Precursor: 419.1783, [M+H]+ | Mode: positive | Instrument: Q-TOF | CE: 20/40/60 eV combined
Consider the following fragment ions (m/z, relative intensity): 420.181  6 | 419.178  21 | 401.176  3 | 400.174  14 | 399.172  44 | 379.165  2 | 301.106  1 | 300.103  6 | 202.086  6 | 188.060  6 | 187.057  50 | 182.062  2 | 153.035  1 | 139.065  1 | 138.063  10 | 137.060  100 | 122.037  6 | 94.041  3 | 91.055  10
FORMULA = C22H24F2N2O4
SMILES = COc1cc(CN(C)C(=O)c2ccc(CN3CCCC3=O)cc2)ccc1OC(F)F
NAME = N-{[4-(difluoromethoxy)-3-methoxyphenyl]methyl}-N-methyl-4-[(2-oxopyrrolidin-1-yl)methyl]benzamide
